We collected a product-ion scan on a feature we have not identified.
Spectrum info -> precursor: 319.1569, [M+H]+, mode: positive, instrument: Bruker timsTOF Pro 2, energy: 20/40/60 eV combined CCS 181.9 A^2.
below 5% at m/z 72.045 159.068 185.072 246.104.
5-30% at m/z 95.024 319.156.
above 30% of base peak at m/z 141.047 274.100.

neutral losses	C2H7N (dimethylamine or ethylamine) to 274.100
formula	C16H19FN4O2
rdbe	9
groups	amide; benzene ring; pyrazole
smiles	Cc1ccc(C(=O)N(C)C)cc1NC(=O)c1cnn(CCF)c1
